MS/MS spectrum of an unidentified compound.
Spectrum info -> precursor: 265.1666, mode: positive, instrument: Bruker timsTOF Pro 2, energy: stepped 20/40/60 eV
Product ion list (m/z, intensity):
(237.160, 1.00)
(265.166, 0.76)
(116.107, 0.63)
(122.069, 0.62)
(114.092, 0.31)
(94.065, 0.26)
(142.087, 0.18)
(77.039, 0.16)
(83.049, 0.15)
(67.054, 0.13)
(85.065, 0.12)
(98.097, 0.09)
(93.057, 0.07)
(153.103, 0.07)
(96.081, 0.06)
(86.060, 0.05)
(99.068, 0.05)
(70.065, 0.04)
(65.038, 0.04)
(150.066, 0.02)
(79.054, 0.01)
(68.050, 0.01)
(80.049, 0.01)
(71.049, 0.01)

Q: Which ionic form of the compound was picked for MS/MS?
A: [M+H]+
Q: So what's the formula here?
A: C13H20N4O2
Q: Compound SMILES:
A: CN(CC1CCCO1)C(=O)C1CCc2[nH]nnc2C1
Q: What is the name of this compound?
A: N-methyl-N-{[(2S)-oxolan-2-yl]methyl}-4,5,6,7-tetrahydro-1H-1,2,3-benzotriazole-5-carboxamide
